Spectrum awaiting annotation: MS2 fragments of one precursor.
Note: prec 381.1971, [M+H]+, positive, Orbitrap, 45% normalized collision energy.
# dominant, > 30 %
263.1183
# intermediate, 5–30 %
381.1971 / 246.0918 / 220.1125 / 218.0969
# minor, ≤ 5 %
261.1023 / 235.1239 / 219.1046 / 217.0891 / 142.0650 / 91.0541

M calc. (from [M+H]+): 381.1971 - 1.0073 = 380.1898 Da
There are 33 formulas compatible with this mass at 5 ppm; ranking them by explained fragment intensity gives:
C23H25FN2O2 -0.5 ppm, 100%
C26H24N2O +2.5 ppm, 100%
C15H26F6N2O2 -0.1 ppm, 98%
Result: C26H24N2O (+2.5 ppm, RDBE 16). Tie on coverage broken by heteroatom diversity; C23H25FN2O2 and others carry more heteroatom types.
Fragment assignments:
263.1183 C17H15N2O+, loss of C9H10
246.0918 C17H12NO+, loss of C9H13N
220.1125 C16H14N+, loss of C10H11NO
218.0969 C16H12N+, loss of C10H13NO
217.0891 C16H11N+, loss of C10H14NO
So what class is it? Organoheterocyclic compounds > Quinolines and derivatives > Phenylquinolines
With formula C26H24N2O, the structure that explains the spectrum is CCC(NC(=O)c1c(C)c(-c2ccccc2)nc2ccccc12)c1ccccc1.
